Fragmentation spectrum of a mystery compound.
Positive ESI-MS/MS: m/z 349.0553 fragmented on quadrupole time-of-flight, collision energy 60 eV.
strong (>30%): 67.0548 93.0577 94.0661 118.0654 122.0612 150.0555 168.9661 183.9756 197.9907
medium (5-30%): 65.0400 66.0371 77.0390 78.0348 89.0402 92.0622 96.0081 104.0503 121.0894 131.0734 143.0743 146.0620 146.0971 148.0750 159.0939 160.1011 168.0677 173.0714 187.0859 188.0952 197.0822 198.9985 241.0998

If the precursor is [M+H]+, then M = 349.0553 - 1.0073 = 348.0480 Da.
Elemental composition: C16H17BrN2O2, +2.0 ppm, RDBE 9.
Sub-formulas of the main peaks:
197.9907 C8H9BrN+, loss of C8H9NO2
183.9756 C7H7BrN+, loss of C9H11NO2
168.9661 C7H6Br+, loss of C9H12N2O2
150.0555 C8H8NO2+, loss of C8H10BrN
122.0612 C7H8NO+, loss of C9H10BrNO
118.0654 C8H8N+, loss of C8H10BrNO2
94.0661 C6H8N+, loss of C10H10BrNO2
93.0577 C6H7N+, loss of C10H11BrNO2
77.0390 C6H5+, loss of C10H13BrN2O2; phenyl
Result: N-(4-bromo-2-methylphenyl)-2-(cyclopropylmethyl)-N-methyl-1,3-oxazole-4-carboxamide | C16H17BrN2O2 | Cc1cc(Br)ccc1N(C)C(=O)c1coc(CC2CC2)n1
